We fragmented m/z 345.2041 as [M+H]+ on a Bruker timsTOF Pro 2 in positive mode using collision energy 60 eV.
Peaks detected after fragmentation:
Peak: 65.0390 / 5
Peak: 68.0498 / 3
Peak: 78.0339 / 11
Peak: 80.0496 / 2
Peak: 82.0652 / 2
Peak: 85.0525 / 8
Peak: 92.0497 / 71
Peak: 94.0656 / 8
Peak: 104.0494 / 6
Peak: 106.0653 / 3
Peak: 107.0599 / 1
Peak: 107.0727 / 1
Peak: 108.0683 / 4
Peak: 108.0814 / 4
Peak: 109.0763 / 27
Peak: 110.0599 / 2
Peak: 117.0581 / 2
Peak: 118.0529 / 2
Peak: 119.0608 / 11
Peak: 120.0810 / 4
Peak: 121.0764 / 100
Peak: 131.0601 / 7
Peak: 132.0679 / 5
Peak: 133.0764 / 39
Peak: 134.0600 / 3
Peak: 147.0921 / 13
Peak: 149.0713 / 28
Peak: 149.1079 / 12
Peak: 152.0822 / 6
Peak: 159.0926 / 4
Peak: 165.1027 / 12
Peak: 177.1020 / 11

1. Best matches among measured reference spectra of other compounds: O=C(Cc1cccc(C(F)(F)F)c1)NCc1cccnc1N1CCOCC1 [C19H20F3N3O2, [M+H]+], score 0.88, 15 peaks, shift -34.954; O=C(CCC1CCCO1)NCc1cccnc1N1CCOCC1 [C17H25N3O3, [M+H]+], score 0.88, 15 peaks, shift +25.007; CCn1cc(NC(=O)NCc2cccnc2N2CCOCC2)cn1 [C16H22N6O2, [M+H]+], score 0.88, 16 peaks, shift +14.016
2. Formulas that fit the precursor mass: C17H24N6O2 (+2.2 ppm), C15H29N4O3P (-2.6 ppm), C16H28N2O6 (+6.1 ppm), C12H22F2N10 (-8.3 ppm); 38 CHNOPSFCl formulas within 10 ppm
3. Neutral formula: C17H24N6O2
4. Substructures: urea; pyridine; morpholine; pyrazole
5. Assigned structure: Cn1cc(CCNC(=O)NCc2cccnc2N2CCOCC2)cn1
